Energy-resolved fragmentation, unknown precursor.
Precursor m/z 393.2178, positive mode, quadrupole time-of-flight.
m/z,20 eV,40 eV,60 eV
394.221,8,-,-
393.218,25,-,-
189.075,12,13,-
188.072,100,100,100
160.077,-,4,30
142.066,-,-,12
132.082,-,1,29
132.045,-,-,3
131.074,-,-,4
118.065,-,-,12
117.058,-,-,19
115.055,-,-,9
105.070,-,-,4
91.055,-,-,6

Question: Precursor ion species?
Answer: [M+H]+
Question: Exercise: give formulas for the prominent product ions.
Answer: 188.072 C11H10NO2+; 160.077 C10H10NO+; 142.066 C10H8N+; 132.082 C9H10N+; 118.065 C8H8N+; 117.058 C8H7N+
Question: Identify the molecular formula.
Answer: C24H28N2O3
Question: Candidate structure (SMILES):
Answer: Cc1ccccc1C1(CNC(=O)c2ccc3c(c2)CCC(=O)N3C)CCOCC1
